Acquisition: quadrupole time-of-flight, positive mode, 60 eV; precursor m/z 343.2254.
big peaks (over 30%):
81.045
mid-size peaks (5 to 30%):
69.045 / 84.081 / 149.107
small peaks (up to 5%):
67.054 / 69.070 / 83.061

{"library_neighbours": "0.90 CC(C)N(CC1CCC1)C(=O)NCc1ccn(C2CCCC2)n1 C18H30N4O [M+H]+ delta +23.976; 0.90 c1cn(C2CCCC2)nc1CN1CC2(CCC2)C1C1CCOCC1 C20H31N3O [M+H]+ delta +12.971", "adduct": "[M+H]+", "candidate_formulas": "C20H29F3O (+3.1 ppm), C18H26N6O (+3.8 ppm), C18H34N2S2 (+5.2 ppm), C19H31FO4 (-7.3 ppm); 24 CHNOPSFCl formulas within 10 ppm", "formula": "C18H26N6O", "diagnostic_ions": "84.081 = tetrahydropyridinium (piperidine type)", "smiles": "O=C(NCc1ccn(C2CCCC2)n1)N1CCC(n2cccn2)CC1", "name": "N-[(1-cyclopentyl-1H-pyrazol-3-yl)methyl]-4-(1H-pyrazol-1-yl)piperidine-1-carboxamide"}
